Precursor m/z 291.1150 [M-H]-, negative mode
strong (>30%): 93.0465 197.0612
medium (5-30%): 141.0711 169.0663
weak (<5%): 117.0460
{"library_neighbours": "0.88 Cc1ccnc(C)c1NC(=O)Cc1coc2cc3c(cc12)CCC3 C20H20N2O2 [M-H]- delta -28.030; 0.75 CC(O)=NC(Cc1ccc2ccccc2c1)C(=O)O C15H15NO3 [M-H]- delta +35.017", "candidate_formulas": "C17H21ClO2 (-2.5 ppm), C18H16N2O2 (+3.8 ppm), C13H17ClN6 (+6.7 ppm); 30 CHNOPSFCl formulas within 10 ppm", "formula": "C18H16N2O2", "fragments": "197.0612 C13H9O2-; 169.0663 C12H9O-; 141.0711 C11H9-; 117.0460 C7H5N2-; 93.0465 C5H5N2-", "smiles": "O=C(Cc1coc2cc3c(cc12)CCC3)Nc1cccnc1", "name": "2-{5H,6H,7H-indeno[5,6-b]furan-3-yl}-N-(pyridin-3-yl)acetamide", "instrument": "Bruker timsTOF Pro 2", "collision_energy": "40 eV", "ccs": "176.4"}
